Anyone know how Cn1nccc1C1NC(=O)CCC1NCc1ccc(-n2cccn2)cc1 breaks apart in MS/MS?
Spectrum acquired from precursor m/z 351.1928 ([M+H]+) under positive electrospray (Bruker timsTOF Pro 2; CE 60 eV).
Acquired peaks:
{"mz_array": [77.0391, 89.0389, 90.0467, 95.0611, 103.0547, 106.0654, 117.0575, 127.0546, 128.0623, 130.0655, 142.0529, 156.0695, 157.0764], "intensity_array": [111, 52, 122, 55, 316, 36, 38, 202, 467, 626, 61, 48, 999], "assignment": ["C6H5+", "C7H5+", "C7H6+", "C5H7N2+", "C8H7+", "C7H8N+", "C8H7N+", "C10H7+", "C10H8+", "C9H8N+", "C9H6N2+", "C10H8N2+", "C10H9N2+"]}
CCS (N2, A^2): 177.0
